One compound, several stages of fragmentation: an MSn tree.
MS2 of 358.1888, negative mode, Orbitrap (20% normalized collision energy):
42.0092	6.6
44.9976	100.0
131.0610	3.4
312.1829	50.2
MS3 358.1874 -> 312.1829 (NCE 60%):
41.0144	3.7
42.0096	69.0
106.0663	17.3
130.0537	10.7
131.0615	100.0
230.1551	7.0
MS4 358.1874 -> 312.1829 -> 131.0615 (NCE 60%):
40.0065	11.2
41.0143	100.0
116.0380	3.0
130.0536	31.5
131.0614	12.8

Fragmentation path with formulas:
C18H24N5O3- -(CH2O2)-> C17H22N5O-
- So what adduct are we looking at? [M+HCOO]-
- What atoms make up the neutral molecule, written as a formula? C17H23N5O
- Write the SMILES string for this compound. Cc1ccc(-n2nnnc2CNC(=O)CCC2CCCC2)cc1
